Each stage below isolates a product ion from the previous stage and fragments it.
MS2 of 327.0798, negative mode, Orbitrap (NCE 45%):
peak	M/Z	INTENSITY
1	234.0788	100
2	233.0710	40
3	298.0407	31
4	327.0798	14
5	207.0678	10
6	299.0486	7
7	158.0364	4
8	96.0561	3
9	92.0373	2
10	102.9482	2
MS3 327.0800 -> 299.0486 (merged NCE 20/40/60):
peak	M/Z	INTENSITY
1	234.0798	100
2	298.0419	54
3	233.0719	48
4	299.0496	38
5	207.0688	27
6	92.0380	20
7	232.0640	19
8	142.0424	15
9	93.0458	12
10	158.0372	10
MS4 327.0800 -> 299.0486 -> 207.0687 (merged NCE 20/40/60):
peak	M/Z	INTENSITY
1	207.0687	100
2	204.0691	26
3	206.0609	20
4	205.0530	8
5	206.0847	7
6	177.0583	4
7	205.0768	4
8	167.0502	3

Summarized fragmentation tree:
C17H15N2O3S- -(C2H4)-> C15H11N2O3S-
Ionized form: [M-H]-
What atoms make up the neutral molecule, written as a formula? C17H16N2O3S
Q: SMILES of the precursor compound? CCOc1ccc2cc(S(=O)(=O)Nc3ccncc3)ccc2c1
Name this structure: 6-ethoxy-N-(4-pyridinyl)-2-naphthalenesulfonamide
